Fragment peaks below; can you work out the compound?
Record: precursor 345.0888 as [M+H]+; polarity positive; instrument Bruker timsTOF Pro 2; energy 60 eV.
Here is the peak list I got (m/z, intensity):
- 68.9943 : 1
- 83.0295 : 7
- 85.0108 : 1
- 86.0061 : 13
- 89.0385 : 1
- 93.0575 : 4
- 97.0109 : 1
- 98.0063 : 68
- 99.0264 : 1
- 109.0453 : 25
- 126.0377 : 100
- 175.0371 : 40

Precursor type [M+H]+; M(neutral) = 345.0888 - 1.0073 = 344.0815 Da.
Candidates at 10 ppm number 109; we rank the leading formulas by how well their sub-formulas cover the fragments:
C10H13FN8O3S 0.0 ppm, 100%
C18H17FN2S2 -0.6 ppm, 100%
C8H15F3N8S2 +0.6 ppm, 100%
C14H14F2N2O6 -1.4 ppm, 100%
C15H15F3N2O2S +2.6 ppm, 100%
Spectrum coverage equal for C15H15F3N2O2S and C18H17FN2S2. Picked C15H15F3N2O2S, +2.6 ppm, RDBE 8.
Sub-formulas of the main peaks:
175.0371 C8H6F3O+, loss of C7H10N2OS
126.0377 C6H8NS+, loss of C9H8F3NO2
98.0063 C4H4NS+, loss of C11H12F3NO2
86.0061 C3H4NS+, loss of C12H12F3NO2
Answer: N-[1-(1,3-thiazol-2-yl)propyl]-2-[3-(trifluoromethoxy)phenyl]acetamide; C15H15F3N2O2S; CCC(NC(=O)Cc1cccc(OC(F)(F)F)c1)c1nccs1
